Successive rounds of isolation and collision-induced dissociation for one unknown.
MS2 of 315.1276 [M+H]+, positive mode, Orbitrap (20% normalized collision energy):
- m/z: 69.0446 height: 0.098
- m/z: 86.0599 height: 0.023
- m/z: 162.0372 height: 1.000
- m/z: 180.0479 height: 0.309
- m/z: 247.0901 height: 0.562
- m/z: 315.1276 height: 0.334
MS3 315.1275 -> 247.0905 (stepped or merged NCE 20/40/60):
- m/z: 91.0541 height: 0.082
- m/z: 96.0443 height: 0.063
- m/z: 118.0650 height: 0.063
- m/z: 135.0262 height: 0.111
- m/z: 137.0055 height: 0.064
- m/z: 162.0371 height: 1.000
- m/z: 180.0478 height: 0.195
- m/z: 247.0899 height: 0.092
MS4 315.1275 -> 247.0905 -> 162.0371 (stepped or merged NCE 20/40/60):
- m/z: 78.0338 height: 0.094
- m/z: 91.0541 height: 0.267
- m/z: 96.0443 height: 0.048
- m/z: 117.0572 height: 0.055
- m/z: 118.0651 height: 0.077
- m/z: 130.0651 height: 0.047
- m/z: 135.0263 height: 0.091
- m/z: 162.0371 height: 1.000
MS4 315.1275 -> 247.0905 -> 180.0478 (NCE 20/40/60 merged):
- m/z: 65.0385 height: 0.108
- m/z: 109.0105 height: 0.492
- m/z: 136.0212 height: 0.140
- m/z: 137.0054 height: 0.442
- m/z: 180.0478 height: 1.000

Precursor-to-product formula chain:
C16H19N4OS+ -(C3H4N2)-> C13H15N2OS+ -(C4H7NO)-> C9H8NS+
C16H19N4OS+ -(C3H4N2)-> C13H15N2OS+ -(C4H5N)-> C9H10NOS+
- What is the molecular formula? C16H18N4OS
- Any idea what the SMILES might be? O=C(CC(c1ccsc1)n1cccc1)NCCn1ccnc1
- Which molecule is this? EiM08-39310
